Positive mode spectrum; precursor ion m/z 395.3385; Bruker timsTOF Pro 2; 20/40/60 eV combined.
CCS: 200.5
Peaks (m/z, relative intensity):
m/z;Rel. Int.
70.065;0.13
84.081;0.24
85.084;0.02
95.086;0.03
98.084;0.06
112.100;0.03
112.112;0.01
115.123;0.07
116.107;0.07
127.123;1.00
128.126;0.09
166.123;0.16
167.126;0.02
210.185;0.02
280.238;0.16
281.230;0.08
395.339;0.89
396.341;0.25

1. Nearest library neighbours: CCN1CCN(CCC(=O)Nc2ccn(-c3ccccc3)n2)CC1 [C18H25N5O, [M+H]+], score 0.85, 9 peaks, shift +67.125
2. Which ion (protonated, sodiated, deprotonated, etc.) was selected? [M+H]+
3. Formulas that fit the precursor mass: C15H42N10S (-0.6 ppm), C22H42N4O2 (+1.1 ppm), C19H43FN4O3 (-1.8 ppm), C17H43ClN8 (+3.3 ppm), C15H39FN10O (+5.0 ppm); 9 CHNOPSFCl formulas within 10 ppm
4. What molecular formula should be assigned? C22H42N4O2
5. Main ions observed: 280.238 C16H30N3O+; 127.123 C7H15N2+; 84.081 C5H10N+
6. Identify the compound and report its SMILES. CCN1CCN(CCC(=O)NCC2(N3CCOC(C)(C)C3)CCCCC2)CC1
